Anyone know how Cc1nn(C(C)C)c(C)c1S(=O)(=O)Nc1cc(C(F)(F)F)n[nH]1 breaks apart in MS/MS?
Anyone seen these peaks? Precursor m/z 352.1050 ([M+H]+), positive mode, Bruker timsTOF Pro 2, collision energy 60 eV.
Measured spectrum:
162.028	225
159.023	151
152.043	38 = C4H5F3N3+
151.035	99
150.027	51 = C4H3F3N3+
142.022	39
132.038	123
123.091	65 = C7H11N2+
111.055	37
103.023	75
102.016	82 = C4H2F2N+
97.076	1000 = C5H9N2+
96.069	689
95.061	429 = C5H7N2+
81.045	55
75.005	81
Ion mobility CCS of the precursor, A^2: 176.2
